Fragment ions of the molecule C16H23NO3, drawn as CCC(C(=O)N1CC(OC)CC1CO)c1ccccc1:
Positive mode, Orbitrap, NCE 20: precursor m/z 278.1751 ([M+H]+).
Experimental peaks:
82.0651  5%; 91.0542  10%; 114.0914  47%; 119.0856  29%; 132.1020  100%; 260.1649  6%; 278.1756  22%
